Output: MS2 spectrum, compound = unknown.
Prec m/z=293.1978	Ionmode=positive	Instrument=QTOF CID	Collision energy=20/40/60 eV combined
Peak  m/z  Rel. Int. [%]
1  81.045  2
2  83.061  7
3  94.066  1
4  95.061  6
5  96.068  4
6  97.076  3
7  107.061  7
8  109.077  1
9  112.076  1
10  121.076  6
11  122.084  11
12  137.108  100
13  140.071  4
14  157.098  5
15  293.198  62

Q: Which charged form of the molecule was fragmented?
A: [M+H]+
Q: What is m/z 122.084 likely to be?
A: C7H10N2+
Q: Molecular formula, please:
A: C15H24N4O2
Q: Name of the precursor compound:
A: 1-methyl-N-[2-methyl-1-(1-methyl-1H-imidazol-2-yl)propyl]-2-oxopiperidine-4-carboxamide
Q: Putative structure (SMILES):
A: CC(C)C(NC(=O)C1CCN(C)C(=O)C1)c1nccn1C
